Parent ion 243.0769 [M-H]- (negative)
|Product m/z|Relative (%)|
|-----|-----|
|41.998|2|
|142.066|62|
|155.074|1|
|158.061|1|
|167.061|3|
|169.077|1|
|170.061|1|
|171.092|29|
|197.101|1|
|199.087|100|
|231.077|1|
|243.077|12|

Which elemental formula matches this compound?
C13H12N2O3
Key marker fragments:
41.998 = cyanate
Translate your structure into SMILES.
Cc1cc(C(=O)NCC(=O)O)nc2ccccc12
Instrument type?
Orbitrap ID-X, MSn scans merged into one pseudo-MS2
Which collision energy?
NCE 15/20/40/60 merged
